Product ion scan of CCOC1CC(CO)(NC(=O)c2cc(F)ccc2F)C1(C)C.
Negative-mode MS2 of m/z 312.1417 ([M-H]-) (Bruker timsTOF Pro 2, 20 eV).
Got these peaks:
strong (>30%): 152.071 312.143
medium (5-30%): 113.021 177.023 198.113 212.053 246.094 292.135
Collision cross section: 173.7
